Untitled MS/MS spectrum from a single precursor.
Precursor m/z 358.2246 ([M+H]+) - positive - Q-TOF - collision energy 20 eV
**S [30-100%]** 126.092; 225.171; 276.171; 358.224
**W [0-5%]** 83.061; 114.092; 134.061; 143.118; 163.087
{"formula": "C19H27N5O2", "name": "N-{[(2S,3S)-4-ethyl-3-(1-methyl-1H-imidazol-2-yl)morpholin-2-yl]methyl}-2-(3-methylpyridin-4-yl)acetamide", "smiles": "C(C(=O)NCC1OCCN(CC)C1c1nccn1C)c1ccncc1C"}
